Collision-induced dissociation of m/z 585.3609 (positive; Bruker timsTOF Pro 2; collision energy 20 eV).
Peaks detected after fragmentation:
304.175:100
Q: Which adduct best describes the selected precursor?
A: [2M+Na]+
Q: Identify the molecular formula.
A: C13H23N5O2
Q: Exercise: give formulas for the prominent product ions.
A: 304.175 C13H23N5NaO2+
